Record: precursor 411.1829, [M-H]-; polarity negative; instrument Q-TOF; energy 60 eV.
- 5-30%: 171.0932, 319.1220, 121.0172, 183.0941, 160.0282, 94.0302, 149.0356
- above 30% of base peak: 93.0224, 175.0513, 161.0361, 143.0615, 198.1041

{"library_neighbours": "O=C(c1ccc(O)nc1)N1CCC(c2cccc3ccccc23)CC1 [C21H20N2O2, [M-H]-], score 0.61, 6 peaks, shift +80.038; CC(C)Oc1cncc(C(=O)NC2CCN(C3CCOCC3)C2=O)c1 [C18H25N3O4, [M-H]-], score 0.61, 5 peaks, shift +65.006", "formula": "C25H24N4O2", "fragments": "198.1041 C12H12N3-, 175.0513 C9H7N2O2-, 171.0932 C11H11N2-, 161.0361 C8H5N2O2-, 143.0615 C9H7N2-", "groups": "amide, benzene ring, pyridine, piperidine, imidazole", "smiles": "O=C(c1ccc(OCc2ccccc2)nc1)N1CCC(c2nc3ccccc3[nH]2)CC1"}
